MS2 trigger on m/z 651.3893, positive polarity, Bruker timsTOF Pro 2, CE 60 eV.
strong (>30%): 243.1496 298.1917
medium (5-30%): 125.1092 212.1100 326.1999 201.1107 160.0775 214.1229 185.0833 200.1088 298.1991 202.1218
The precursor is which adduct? [2M+H]+
Assigned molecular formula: C18H23N5O
Count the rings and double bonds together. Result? 10
What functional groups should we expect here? methoxy; tertiary amine; benzene ring; indole; piperidine
Structure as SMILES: n1ncc(CN2CCC(c3c[nH]c4ccc(OC)cc34)CC2)n1C
